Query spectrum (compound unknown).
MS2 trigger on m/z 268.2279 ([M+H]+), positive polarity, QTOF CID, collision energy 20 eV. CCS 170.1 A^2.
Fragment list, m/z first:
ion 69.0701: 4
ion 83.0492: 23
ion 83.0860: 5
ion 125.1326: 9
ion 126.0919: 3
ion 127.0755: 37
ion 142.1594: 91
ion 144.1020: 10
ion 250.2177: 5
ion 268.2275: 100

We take [M+H]+, so the intact neutral weighs 268.2279 - 1.0073 = 267.2206 Da.
2 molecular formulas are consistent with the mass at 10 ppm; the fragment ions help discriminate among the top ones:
C16H29NO2 +3.0 ppm, 100%
C9H26FN7O +8.7 ppm, 49%
The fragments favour C16H29NO2 (+3.0 ppm; RDBE 3).
How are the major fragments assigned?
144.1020 C7H14NO2+, loss of C9H16
142.1594 C9H20N+, loss of C7H10O2
127.0755 C7H11O2+, loss of C9H19N
125.1326 C9H17+, loss of C7H13NO2
83.0492 C5H7O+, loss of C11H23NO
Conclusion: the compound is CC(CC1CCCCC1)NC(=O)CC1CCOCC1, formula C16H29NO2.
